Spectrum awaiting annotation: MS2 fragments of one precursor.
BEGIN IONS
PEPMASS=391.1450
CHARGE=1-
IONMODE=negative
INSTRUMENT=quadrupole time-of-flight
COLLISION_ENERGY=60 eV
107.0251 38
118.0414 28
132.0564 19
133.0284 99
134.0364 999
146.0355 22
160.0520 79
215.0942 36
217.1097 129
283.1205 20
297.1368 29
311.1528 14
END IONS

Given [M-H]-, one obtains M = 391.1450 + 1.0073 = 392.1523 Da.
Taking C18H24N4O4S from the 128 candidates at 10 ppm (+1.1 ppm error, RDBE 9).
Subformula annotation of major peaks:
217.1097 C11H13N4O-, loss of C7H10O3S
215.0942 C11H11N4O-, loss of C7H12O3S
160.0520 C8H6N3O-, loss of C10H17NO3S
134.0364 C6H4N3O-, loss of C12H19NO3S
Cleaved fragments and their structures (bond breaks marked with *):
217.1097 *N1CCC(n2c(=O)[nH]c3cccnc32)CC1
215.0942 *N1CCC(n2c(=O)[nH]c3cccnc32)CC1
134.0364 *n1c(=O)[nH]c2cccnc21
The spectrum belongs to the C18H24N4O4S compound CS(=O)(=O)CC1(CC(=O)N2CCC(n3c(=O)[nH]c4cccnc43)CC2)CC1.
